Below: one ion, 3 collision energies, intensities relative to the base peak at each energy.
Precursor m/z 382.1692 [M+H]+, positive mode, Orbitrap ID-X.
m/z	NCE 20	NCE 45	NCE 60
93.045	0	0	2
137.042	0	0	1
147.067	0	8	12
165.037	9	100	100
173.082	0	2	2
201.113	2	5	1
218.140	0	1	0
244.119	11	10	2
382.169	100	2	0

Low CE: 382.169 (C20H24N5OS+) most intense. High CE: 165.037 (C9H9OS+) most intense.
Key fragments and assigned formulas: 244.119 C12H14N5O+, 165.037 C9H9OS+, 147.067 C7H7N4+. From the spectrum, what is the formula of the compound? C20H23N5OS. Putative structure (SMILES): O=C(NC1CCN(c2nnc3ccccn23)CC1)c1cc2c(s1)CCCC2. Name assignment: N-(1-{[1,2,4]TRIAZOLO[4,3-A]PYRIDIN-3-YL}PIPERIDIN-4-YL)-4,5,6,7-TETRAHYDRO-1-BENZOTHIOPHENE-2-CARBOXAMIDE.
